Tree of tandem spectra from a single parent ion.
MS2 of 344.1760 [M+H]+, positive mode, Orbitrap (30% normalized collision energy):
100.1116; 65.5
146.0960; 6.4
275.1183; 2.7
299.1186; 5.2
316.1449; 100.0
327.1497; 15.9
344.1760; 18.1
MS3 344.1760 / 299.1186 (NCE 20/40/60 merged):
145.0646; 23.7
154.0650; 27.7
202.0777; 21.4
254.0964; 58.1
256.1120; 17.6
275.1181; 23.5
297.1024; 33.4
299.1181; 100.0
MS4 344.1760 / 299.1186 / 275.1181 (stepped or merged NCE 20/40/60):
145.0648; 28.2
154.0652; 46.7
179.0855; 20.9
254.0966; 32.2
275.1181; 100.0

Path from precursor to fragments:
C22H22N3O+, minus C2H7N gives C20H15N2O+, minus C2 gives C18H15N2O+
{"formula": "C22H21N3O", "class": "Pyridines and derivatives / Phenylpyridines", "name": "AZD-26", "smiles": "NC(=O)c1cnc(-c2ccc(C3(N)CCC3)cc2)c(-c2ccccc2)c1"}
